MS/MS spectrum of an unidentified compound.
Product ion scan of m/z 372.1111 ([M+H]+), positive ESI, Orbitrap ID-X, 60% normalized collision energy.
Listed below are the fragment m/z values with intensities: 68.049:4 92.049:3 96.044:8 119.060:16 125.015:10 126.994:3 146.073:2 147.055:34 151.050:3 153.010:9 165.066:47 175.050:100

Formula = C19H18ClN3O3
Groups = amide, benzene ring, pyrrolidine, imidazole, aryl chloride
Smiles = Cn1c(=O)[nH]c2cc(C(=O)N3CCC(Oc4ccccc4Cl)C3)ccc21
